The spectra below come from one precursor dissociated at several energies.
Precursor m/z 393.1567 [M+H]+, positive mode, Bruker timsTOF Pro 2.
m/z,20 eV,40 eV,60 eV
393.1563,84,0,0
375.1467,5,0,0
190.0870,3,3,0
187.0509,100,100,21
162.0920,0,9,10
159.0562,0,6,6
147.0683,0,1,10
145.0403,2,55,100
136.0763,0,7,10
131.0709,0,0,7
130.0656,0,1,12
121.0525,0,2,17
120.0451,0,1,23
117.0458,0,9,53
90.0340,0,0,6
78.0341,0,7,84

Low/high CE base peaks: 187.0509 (C10H7N2O2+) / 145.0403 (C8H5N2O+).
Q: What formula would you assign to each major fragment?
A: 187.0509 C10H7N2O2+; 162.0920 C10H12NO+; 145.0403 C8H5N2O+; 130.0656 C9H8N+; 120.0451 C7H6NO+; 117.0458 C7H5N2+; 78.0341 C5H4N+
Q: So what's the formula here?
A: C21H20N4O4
Q: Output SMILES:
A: COc1ccccc1N1CCC(NC(=O)c2c(-c3ccccn3)noc2C)C1=O
